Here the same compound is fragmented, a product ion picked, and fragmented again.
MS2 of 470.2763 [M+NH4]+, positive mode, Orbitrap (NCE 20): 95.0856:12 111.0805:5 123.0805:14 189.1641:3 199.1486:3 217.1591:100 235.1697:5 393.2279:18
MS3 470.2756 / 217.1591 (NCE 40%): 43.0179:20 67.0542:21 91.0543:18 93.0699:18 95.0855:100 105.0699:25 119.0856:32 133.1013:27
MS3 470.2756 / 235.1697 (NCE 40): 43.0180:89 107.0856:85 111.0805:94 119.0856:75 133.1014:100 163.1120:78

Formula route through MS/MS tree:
C24H40NO8+, minus C9H19NO7 gives C15H21O+
C24H40NO8+, minus C9H17NO6 gives C15H23O2+
Formula	C24H36O8
Class	Sesquiterpenoids
Np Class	Terpenoids > Sesquiterpenoids
Smiles	CC(=O)OC(C)C(C)(O)C(=O)OC1CCC2(C)CC(=O)C(=C(C)C)CC2C1(C)OC(C)=O
